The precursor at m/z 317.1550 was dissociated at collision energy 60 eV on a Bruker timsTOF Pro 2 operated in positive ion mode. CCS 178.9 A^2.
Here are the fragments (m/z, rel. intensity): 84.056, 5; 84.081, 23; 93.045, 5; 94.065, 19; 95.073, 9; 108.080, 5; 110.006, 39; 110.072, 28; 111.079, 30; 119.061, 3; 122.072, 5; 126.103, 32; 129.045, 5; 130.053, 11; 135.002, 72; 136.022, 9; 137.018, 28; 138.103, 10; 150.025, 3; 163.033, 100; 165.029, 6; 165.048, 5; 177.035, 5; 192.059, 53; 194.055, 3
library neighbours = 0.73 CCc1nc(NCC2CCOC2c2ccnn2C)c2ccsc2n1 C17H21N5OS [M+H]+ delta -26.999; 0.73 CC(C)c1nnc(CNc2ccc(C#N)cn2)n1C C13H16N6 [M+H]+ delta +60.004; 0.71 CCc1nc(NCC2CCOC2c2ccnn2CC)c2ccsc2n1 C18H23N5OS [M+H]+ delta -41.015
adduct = [M+H]+
neutral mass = 316.1470
formula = C15H20N6S
fragments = 192.059 C9H10N3S+, 163.033 C8H7N2S+, 135.002 C6H3N2S+
name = 2-ethyl-N-{[4-methyl-5-(propan-2-yl)-4H-1,2,4-triazol-3-yl]methyl}thieno[2,3-d]pyrimidin-4-amine
smiles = c1(NCc2nnc(C(C)C)n2C)nc(CC)nc2sccc12
